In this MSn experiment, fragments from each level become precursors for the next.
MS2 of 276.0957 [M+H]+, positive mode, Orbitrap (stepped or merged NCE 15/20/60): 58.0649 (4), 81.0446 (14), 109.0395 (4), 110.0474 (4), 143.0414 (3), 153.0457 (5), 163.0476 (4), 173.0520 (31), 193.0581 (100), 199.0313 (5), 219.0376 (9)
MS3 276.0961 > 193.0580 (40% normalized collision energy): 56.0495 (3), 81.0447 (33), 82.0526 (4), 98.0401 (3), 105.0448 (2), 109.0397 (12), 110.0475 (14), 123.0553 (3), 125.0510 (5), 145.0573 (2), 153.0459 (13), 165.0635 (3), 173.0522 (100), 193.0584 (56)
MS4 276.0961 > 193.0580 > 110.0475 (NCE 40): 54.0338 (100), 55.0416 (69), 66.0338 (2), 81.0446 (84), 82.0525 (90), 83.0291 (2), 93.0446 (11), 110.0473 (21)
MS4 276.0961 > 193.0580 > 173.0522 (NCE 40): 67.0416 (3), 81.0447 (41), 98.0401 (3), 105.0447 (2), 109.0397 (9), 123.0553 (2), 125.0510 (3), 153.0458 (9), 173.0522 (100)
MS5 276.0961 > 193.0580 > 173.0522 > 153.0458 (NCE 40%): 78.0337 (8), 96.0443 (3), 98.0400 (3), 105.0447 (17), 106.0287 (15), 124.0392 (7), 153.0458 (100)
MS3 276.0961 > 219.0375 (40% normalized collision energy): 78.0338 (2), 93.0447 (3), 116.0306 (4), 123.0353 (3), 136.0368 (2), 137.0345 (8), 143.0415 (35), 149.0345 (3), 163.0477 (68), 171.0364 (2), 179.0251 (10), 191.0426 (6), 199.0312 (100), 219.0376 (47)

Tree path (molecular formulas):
C11H13F3N3O2+ -(C4H5NO)-> C7H8F3N2O+ -(C2H2F3)-> C5H6N2O+
C11H13F3N3O2+ -(C4H5NO)-> C7H8F3N2O+ -(FH)-> C7H7F2N2O+ -(FH)-> C7H6FN2O+
C11H13F3N3O2+ -(C3H7N)-> C8H6F3N2O2+
Formula	C11H12F3N3O2
Smiles	O=C(Nc1cccn(CC(F)(F)F)c1=O)NC1CC1
